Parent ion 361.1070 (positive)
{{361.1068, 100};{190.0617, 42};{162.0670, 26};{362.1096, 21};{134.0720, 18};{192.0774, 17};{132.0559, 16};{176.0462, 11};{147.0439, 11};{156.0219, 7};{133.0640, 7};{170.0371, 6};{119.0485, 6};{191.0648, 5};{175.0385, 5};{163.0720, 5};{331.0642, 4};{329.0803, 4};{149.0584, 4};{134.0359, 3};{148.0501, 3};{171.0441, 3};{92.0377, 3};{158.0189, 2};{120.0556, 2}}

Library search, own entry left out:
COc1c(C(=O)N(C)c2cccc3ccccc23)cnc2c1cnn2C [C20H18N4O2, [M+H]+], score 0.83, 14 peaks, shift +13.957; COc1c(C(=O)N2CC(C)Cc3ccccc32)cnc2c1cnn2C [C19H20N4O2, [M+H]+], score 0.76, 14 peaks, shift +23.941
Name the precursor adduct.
[M+H]+
Anyone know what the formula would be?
C17H17ClN4O3
Assigned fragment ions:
192.0774 C9H10N3O2+, 190.0617 C9H8N3O2+, 162.0670 C8H8N3O+, 134.0720 C7H8N3+, 132.0559 C7H6N3+
Write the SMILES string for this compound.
COc1ccc(N(C)C(=O)c2cnc3c(cnn3C)c2OC)cc1Cl
Instrument:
Bruker timsTOF Pro 2
Collision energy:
stepped 20/40/60 eV
Collision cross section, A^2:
180.7
